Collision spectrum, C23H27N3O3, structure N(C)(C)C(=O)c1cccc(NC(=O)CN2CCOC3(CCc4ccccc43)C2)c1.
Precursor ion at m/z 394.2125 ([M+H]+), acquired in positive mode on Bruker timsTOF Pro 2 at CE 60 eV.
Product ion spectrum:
intermediate, 5 to 30%: 72.045 [C3H6NO+]	92.050 [C6H6N+]	117.070 [C9H9+]	120.045 [C7H6NO+]	131.086 [C10H11+]	132.045 [C8H6NO+]	143.073 [C10H9N+]	146.025 [C8H4NO2+]	156.081 [C11H10N+]	157.089 [C11H11N+]	165.103 [C9H13N2O+]	202.123 [C13H16NO+]. dominant, over 30%: 127.055 [C10H7+]	128.063 [C10H8+]	129.070 [C10H9+]	158.097 [C11H12N+].
